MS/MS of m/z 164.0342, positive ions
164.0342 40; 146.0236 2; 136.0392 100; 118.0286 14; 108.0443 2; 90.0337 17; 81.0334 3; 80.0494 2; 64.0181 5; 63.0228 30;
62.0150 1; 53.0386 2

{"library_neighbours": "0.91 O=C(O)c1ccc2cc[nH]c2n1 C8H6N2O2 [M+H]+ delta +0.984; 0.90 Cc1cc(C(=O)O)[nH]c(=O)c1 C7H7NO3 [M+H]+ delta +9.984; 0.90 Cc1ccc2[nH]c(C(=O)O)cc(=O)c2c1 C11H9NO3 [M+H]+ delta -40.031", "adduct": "[M+H]+", "formula": "C8H5NO3", "fragments": "136.0392 C7H6NO2+; 118.0286 C7H4NO+; 90.0337 C6H4N+", "neutral_losses": "CO (carbon monoxide) to 136.0392; CH2O2 (formic acid (or H2O + CO)) to 118.0286", "smiles": "O=C(O)c1nccc2occc12", "instrument": "Orbitrap ID-X, MSn scans merged into one pseudo-MS2", "collision_energy": "NCE 20/30/40/60 merged"}
